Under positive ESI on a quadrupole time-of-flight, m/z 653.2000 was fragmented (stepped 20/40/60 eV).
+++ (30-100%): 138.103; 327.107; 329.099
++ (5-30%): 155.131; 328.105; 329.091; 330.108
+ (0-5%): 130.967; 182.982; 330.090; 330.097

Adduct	[2M+H]+
Formula	C14H19ClN4OS
Rdbe	7
Smiles	Cc1nnc(C(NC(=O)CCc2ccc(Cl)s2)C(C)C)[nH]1
Name	3-(5-chlorothiophen-2-yl)-N-[2-methyl-1-(5-methyl-4H-1,2,4-triazol-3-yl)propyl]propanamide
